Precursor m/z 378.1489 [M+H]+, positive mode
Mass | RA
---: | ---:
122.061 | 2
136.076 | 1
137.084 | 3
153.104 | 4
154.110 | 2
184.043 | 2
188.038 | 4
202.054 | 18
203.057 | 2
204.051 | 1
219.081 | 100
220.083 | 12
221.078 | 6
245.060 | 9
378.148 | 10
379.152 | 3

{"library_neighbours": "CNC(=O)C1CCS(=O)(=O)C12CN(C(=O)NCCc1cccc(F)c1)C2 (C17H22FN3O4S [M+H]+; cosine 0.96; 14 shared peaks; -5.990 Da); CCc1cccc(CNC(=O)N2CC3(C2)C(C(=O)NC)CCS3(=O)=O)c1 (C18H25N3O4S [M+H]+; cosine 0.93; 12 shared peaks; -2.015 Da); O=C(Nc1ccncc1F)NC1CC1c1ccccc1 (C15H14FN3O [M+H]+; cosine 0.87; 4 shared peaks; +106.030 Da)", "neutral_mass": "377.1409", "candidate_formulas": "C18H23N3O4S (+1.8 ppm), C13H18F3N7O3 (-1.9 ppm), C13H23F4N3O3S (+5.3 ppm); 99 CHNOPSFCl formulas within 10 ppm", "formula": "C18H23N3O4S", "rdbe": "9", "groups": "amide, sulfone, urea, benzene ring", "smiles": "CNC(=O)C1CCS(=O)(=O)C12CN(C(=O)NC1Cc3ccccc3C1)C2", "instrument": "Bruker timsTOF Pro 2", "collision_energy": "20 eV", "ccs": "189.7"}
